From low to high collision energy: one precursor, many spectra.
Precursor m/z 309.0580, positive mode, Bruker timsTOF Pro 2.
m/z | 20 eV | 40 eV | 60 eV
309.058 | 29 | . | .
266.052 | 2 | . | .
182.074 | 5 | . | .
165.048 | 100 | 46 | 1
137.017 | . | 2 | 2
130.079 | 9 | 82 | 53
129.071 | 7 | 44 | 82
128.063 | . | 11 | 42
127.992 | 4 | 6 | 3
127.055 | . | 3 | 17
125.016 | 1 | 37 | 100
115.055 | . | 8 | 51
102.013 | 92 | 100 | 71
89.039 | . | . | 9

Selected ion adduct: [M+H]+. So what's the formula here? C13H13ClN4OS. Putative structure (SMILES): O=C(Nc1nncs1)NC(c1ccc(Cl)cc1)C1CC1. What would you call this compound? 1-[(4-chlorophenyl)(cyclopropyl)methyl]-3-(1,3,4-thiadiazol-2-yl)urea.
